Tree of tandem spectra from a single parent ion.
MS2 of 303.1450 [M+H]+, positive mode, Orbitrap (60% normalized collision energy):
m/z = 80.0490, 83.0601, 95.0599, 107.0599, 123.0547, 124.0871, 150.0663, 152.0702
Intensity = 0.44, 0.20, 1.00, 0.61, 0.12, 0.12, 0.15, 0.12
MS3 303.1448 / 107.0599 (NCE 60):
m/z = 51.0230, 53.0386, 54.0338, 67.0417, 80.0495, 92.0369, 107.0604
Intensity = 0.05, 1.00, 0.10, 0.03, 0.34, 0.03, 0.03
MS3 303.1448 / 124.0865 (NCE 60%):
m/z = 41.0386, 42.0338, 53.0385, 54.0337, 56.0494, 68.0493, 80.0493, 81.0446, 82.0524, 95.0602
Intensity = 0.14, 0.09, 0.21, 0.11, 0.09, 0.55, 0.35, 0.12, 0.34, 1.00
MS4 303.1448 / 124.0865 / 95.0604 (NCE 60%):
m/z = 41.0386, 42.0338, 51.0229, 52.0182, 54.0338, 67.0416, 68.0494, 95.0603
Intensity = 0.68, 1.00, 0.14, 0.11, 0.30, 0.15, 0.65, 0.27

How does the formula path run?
C15H19N4O3+, minus C9H12N2O3 gives C6H7N2+
C15H19N4O3+, minus C9H9NO3 gives C6H10N3+, minus CH3N gives C5H7N2+
{"formula": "C15H18N4O3", "smiles": "COc1ccc(NC(=O)N2CCc3nc[nH]c3C2)cc1OC", "name": "N-(3,4-DIMETHOXYPHENYL)-1H,4H,5H,6H,7H-IMIDAZO[4,5-C]PYRIDINE-5-CARBOXAMIDE"}
